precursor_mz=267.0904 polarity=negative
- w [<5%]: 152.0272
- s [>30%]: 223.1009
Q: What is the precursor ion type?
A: [M-H]-
Q: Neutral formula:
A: C13H17ClN2O2
Q: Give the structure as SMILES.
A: CN1CCN(C(C(=O)O)c2cccc(Cl)c2)CC1
Q: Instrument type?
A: Orbitrap ID-X, MSn scans merged into one pseudo-MS2
Q: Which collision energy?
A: merged NCE 15/20/40/60
